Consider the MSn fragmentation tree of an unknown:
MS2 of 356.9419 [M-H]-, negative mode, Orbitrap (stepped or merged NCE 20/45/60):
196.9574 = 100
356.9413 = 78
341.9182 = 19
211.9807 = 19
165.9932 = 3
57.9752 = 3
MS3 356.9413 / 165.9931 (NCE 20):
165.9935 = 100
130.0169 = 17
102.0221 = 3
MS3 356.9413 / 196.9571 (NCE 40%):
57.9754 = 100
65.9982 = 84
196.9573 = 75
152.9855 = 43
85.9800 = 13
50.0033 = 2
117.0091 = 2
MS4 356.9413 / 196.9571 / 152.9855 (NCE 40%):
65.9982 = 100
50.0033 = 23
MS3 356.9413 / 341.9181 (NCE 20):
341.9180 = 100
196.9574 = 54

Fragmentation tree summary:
C14H8Cl3N2OS-, minus C7H5Cl2S gives C7H3ClN2O-
C14H8Cl3N2OS-, minus CH3 gives C13H5Cl3N2OS-
formula	C14H9Cl3N2OS
name	Triclabendazole
smiles	CSc1nc2cc(Oc3cccc(Cl)c3Cl)c(Cl)cc2[nH]1
